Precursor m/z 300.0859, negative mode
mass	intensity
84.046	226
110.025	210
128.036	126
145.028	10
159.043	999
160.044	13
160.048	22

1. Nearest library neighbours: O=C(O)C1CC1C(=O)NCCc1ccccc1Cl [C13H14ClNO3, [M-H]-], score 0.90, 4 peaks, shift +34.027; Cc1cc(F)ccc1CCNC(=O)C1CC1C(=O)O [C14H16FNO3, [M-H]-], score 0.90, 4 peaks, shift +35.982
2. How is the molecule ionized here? [M-H]-
3. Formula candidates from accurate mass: C14H14F3NO3 (+2.0 ppm), C14H17F2NO2S (-5.4 ppm), C16H15NO5 (-6.1 ppm); 44 CHNOPSFCl formulas within 10 ppm
4. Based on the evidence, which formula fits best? C14H14F3NO3
5. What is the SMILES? O=C(O)C1CC1C(=O)NCCc1ccc(C(F)(F)F)cc1
6. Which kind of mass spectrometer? Bruker timsTOF Pro 2
7. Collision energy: 40 eV
8. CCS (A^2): 166.1
